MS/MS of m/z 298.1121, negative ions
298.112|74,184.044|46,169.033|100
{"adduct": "[M-H]-", "formula": "C14H21NO4S", "fragments": "184.044 C8H10NO2S-; 169.033 C8H9O2S-", "smiles": "CCc1ccccc1S(=O)(=O)NC(CC(C)C)C(=O)O", "instrument": "Bruker timsTOF Pro 2", "collision_energy": "20 eV", "ccs": "178.0"}
